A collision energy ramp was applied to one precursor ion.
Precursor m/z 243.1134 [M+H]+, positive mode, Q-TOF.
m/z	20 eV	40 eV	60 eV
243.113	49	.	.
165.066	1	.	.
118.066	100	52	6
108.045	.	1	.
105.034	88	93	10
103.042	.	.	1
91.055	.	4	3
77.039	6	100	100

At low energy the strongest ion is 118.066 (C8H8N+), but at high energy 77.039 (C6H5+) outgrows it.
1. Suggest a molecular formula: C14H14N2O2
2. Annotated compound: N-(6-methoxypyridin-2-yl)-N-methylbenzamide
3. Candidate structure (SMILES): COc1cccc(N(C)C(=O)c2ccccc2)n1
